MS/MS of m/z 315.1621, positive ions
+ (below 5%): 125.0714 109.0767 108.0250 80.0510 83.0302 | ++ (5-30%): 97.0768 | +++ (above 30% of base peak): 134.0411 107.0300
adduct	[M+H]+
formula	C17H19FN4O
rdbe	10
smiles	Cc1nn(C)cc1C1OCCC1NCc1cc(C#N)ccc1F
instrument	Bruker timsTOF Pro 2
collision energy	60 eV
ccs	166.8
